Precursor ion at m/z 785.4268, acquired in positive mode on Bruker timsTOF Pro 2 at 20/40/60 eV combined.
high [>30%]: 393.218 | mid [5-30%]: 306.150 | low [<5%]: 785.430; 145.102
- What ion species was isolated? [2M+H]+
- Which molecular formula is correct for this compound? C24H28N2O3
- Assign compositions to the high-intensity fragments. 393.218 C24H29N2O3+, 306.150 C20H20NO2+
- Functional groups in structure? amide; benzene ring; morpholine
- Identify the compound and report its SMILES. Cc1cc(C(=O)N2CCOCC2)ccc1NC(=O)C1(C)CCCc2ccccc21
